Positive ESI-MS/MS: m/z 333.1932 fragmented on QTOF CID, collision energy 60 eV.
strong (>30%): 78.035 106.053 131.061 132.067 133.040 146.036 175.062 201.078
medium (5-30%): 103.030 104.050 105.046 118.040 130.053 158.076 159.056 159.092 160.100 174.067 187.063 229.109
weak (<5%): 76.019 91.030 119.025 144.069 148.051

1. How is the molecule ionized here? [M+H]+
2. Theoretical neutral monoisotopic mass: 332.1848
3. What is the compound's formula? C17H24N4O3
4. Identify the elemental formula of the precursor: C17H25N4O3+
5. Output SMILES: CC(C)c1noc(-c2ccnc(N3CCC(OCCO)CC3)c2)n1
